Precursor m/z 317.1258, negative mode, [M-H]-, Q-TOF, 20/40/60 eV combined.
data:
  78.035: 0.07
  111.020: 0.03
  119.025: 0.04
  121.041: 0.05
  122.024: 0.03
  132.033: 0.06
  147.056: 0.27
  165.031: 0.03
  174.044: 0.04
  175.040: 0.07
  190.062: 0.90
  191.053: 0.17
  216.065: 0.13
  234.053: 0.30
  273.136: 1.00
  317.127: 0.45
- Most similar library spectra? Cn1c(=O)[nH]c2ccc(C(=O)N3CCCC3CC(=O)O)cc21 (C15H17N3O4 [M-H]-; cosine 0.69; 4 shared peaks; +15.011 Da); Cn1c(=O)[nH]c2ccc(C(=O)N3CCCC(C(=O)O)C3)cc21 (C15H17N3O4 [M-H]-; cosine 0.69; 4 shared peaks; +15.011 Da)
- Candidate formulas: C15H18N4O4 (+0.9 ppm), C11H23FO9 (+1.5 ppm), C11H22F3N2O3P (+3.3 ppm); 45 CHNOPSFCl formulas within 10 ppm
- What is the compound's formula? C15H18N4O4
- Give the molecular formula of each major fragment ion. 273.136 C14H17N4O2-, 147.056 C8H7N2O-, 78.035 C5H4N-
- Which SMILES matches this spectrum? CC(NC(=O)c1ccnc(C(=O)O)c1)c1nc(C(C)(C)C)no1
